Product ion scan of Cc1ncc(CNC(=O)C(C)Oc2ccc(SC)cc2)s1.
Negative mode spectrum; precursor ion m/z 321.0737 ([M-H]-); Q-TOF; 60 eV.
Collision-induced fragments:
98.0076 (7, C4H4NS-), 108.0044 (4, C6H4S-), 123.9985 (100, C6H4OS-), 134.0056 (4), 136.0238 (3), 137.0049 (2), 174.0483 (3), 175.0339 (14)
